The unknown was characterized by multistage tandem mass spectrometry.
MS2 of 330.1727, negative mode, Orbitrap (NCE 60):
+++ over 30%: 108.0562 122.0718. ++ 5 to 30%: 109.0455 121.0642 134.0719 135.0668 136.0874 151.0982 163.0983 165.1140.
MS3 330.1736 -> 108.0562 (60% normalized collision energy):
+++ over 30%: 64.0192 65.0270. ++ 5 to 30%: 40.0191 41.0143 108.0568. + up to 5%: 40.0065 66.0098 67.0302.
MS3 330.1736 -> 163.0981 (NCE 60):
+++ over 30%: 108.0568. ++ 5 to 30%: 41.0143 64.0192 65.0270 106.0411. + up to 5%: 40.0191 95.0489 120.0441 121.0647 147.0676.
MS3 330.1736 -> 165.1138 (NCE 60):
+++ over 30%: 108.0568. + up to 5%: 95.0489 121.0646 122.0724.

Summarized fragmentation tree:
C17H21FN5O- -(C12H15FN2O)-> C5H6N3-
C17H21FN5O- -(C9H10FNO)-> C8H11N4-
C17H21FN5O- -(C9H8FNO)-> C8H13N4-
- How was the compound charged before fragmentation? [M-H]-
- Formula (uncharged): C17H22FN5O
- Structure, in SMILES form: Cc1nc(C2CCN(CC(=O)NCc3ccc(C)c(F)c3)C2)n[nH]1
